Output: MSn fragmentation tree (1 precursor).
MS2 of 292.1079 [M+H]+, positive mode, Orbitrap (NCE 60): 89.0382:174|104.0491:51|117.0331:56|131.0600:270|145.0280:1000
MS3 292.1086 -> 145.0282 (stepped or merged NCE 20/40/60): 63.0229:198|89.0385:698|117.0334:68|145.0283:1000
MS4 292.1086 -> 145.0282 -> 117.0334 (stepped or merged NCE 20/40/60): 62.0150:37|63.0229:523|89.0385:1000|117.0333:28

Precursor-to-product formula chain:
C17H14N3O2+ -(C8H9N3)-> C9H5O2+ -(CO)-> C8H5O+
{"formula": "C17H13N3O2", "smiles": "O=C(NCc1nc2ccccc2[nH]1)c1coc2ccccc12"}
